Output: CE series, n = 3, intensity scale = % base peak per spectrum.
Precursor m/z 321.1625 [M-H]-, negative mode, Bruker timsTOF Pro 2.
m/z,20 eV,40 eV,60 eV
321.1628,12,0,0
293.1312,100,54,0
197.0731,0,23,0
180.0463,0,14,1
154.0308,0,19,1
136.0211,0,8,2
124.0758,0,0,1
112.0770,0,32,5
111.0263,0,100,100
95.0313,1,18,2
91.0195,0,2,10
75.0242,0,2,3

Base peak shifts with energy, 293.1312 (C15H18FN2O3-) first, then 111.0263 (C6H4FO-) at the top of the ramp.
1. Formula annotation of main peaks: 293.1312 C15H18FN2O3-; 197.0731 C9H10FN2O2-; 180.0463 C9H7FNO2-; 154.0308 C7H5FNO2-; 112.0770 C6H10NO-; 111.0263 C6H4FO-; 95.0313 C6H4F-
2. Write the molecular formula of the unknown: C17H23FN2O3
3. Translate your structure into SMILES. c1(F)cccc(C(=O)NCCNC(=O)C2CCCC2)c1OCC
4. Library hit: N-[2-(cyclopentylformamido)ethyl]-2-ethoxy-3-fluorobenzamide
